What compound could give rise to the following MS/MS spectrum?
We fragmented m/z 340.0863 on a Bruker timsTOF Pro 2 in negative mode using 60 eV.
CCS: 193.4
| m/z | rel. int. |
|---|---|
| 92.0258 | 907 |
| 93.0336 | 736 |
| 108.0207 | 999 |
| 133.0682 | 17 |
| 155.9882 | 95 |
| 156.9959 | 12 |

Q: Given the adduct [M-H]-, what is the neutral mass? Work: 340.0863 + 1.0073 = 341.0936 Da.
Mass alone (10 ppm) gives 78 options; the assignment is C15H19NO6S, error +0.8 ppm, RDBE 7.
How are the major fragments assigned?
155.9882 C6H4O3S-, loss of C9H14NO3
93.0336 C6H5O-, loss of C9H13NO5S
92.0258 C6H4O-, loss of C9H14NO5S
Structure: CC1(C)OCC2CC21NS(=O)(=O)c1ccc(OCC(=O)O)cc1 (C15H19NO6S).
